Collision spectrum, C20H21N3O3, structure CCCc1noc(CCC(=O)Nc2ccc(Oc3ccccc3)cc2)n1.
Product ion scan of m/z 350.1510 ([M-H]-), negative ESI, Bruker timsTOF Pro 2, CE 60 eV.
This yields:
**INTENSE (above 30% of base peak)** 107.0371 [C6H5NO-]
**MODERATE (5-30%)** 93.0340 [C6H5O-],134.0255 [C7H4NO2-],184.0764 [C12H10NO-]
**FAINT (below 5%)** 96.0083,118.0282 [C7H4NO-],119.0494 [C8H7O-],144.0524,162.0575 [C9H8NO2-],236.0710
CCS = 210.2
